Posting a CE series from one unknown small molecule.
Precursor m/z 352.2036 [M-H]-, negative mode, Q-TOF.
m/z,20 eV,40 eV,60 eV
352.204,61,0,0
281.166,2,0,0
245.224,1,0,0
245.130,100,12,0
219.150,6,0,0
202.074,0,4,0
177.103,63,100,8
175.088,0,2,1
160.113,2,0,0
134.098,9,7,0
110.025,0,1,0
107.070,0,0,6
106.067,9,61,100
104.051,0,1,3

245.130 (C14H17N2O2-) rules the low-energy spectrum, and 106.067 (C7H8N-) rules the high-energy one.
FRAGMENTS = 245.130 C14H17N2O2-; 177.103 C10H13N2O-; 106.067 C7H8N-
FORMULA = C21H27N3O2
SMILES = Cc1ccc(NC(=O)CN(C)C(=O)CNc2ccccc2C(C)C)cc1
